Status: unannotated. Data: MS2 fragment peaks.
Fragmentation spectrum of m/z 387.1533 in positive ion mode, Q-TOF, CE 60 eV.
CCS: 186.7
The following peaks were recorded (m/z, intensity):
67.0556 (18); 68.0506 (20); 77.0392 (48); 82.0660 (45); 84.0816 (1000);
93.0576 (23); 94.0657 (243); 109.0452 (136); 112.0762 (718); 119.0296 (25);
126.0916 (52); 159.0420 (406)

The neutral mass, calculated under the [M+H]+ assumption, is 387.1533 - 1.0073 = 386.1460 Da.
Accurate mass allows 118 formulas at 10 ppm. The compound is C18H21F3N2O4 (+1.8 ppm, 8 rings plus double bonds).
Annotated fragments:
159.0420 C8H6F3+, loss of C10H16N2O4
126.0916 C7H12NO+, loss of C11H10F3NO3
112.0762 C6H10NO+, loss of C12H12F3NO3
109.0452 C7H6F+, loss of C11H16F2N2O4
94.0657 C6H8N+, loss of C12H14F3NO4
84.0816 C5H10N+, loss of C13H12F3NO4; tetrahydropyridinium (piperidine type)
82.0660 C5H8N+, loss of C13H14F3NO4
Observed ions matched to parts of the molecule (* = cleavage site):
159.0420 *Cc1ccc(C(F)(F)F)cc1
126.0916 *C1CCN(C(C)=O)CC1
84.0816 *C1CCN(*)CC1
82.0660 *C1CCN(*)CC1
Best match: CC(=O)N1CCC(C(=O)N(CC(=O)O)Cc2ccc(C(F)(F)F)cc2)CC1 [C18H21F3N2O4]
